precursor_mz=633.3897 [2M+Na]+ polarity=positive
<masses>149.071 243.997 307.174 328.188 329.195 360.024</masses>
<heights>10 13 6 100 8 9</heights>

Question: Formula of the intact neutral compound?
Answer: C18H27NO3
Question: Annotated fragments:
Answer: 328.188 C18H27NNaO3+
Question: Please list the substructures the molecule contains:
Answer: amide, alcohol, benzene ring
Question: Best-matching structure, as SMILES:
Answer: CC(c1ccccc1)C(C)(O)C(=O)NCC1CCC(C)(C)O1
Question: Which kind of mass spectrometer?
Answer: Bruker timsTOF Pro 2
Question: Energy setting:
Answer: 40 eV
Question: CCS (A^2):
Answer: 242.6
